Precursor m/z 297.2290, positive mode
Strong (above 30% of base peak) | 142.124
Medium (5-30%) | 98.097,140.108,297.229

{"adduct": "[M+H]+", "neutral_mass": "296.2212", "formula": "C15H28N4O2", "fragments": "142.124 C8H16NO+, 140.108 C8H14NO+, 98.097 C6H12N+", "smiles": "CC(C)c1nc(CN(C)CC2CCN(CCO)CC2)no1", "instrument": "Bruker timsTOF Pro 2", "collision_energy": "20/40/60 eV combined", "ccs": "168.4"}
